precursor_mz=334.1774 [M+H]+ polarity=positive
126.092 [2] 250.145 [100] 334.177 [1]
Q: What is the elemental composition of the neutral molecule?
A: C17H23N3O4
Q: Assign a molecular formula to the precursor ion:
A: C17H24N3O4+
Q: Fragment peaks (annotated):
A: 250.145 C14H20NO3+
Q: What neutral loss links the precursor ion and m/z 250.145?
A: C3H4N2O
Q: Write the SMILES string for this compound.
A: COc1ccccc1OCCN1CCOC(C)C1c1nc(C)no1
Q: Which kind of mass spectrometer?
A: Bruker timsTOF Pro 2
Q: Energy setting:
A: 20 eV
Q: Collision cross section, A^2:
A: 169.1
